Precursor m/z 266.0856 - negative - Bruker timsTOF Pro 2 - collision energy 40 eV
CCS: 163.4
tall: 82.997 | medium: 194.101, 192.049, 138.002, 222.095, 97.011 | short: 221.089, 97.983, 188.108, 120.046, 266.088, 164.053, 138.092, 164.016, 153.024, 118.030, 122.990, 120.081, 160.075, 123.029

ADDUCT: [M-H]-
NEUTRAL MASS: 267.0929
CANDIDATE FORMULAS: C13H17NO3S (-0.1 ppm), C10H18FNO4S (-4.4 ppm), C9H17NO8 (-9.5 ppm), C5H13F4N5O3 (-9.6 ppm); 20 CHNOPSFCl formulas within 10 ppm
FORMULA: C13H17NO3S
FRAGMENTS: 222.095 C12H16NOS-, 194.101 C11H16NS-, 192.049 C10H10NOS-, 138.002 C6H4NOS-, 82.997 C4H3S-
SMILES: O=C(O)CCC1CCCN(C(=O)c2ccsc2)C1
